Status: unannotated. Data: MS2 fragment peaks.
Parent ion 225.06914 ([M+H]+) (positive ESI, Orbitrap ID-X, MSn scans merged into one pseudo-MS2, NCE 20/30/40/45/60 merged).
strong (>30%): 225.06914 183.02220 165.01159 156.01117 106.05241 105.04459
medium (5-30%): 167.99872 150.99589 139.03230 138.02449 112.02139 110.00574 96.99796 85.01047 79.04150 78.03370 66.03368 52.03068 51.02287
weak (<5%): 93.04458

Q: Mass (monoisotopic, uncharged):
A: 224.0619
Q: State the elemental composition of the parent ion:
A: C10H13N2O2S+
Q: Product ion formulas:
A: 183.02220 C7H7N2O2S+, 167.99872 C6H4N2O2S+, 165.01159 C7H5N2OS+, 139.03230 C6H7N2S+, 138.02449 C6H6N2S+
Q: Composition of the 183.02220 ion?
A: C7H7N2O2S+
Q: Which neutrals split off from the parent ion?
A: C3H6 (propene) to 183.02220
Q: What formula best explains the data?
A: C10H12N2O2S
Q: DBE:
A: 6
Q: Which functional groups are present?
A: carboxylic acid, thiophene, pyrazole
Q: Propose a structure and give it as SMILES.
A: c1c(C(=O)O)sc2c1c(C(C)C)nn2C
